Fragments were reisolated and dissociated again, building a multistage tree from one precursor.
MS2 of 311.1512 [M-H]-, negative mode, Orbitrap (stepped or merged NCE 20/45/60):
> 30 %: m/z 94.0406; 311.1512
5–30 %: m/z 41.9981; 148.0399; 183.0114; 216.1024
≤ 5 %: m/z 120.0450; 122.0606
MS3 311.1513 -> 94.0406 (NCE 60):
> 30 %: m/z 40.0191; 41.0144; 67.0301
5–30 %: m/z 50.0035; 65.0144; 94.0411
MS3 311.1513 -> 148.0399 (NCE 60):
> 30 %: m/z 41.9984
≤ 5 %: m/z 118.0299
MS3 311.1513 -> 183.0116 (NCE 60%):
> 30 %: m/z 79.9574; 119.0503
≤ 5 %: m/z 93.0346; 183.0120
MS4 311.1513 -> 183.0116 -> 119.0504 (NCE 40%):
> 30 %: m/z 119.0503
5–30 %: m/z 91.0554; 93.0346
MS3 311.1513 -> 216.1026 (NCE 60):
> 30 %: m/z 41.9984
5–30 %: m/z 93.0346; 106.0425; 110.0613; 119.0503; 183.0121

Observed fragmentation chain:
C17H19N4O2- -(C13H15NO2)-> C4H4N3-
C17H19N4O2- -(C9H13N3)-> C8H6NO2-
C17H19N4O2- -(C4H5N3)-> C13H14NO2-
- So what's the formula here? C17H20N4O2
- What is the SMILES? O=C(NCc1cccc(O)c1)C1CCN(c2cnccn2)CC1
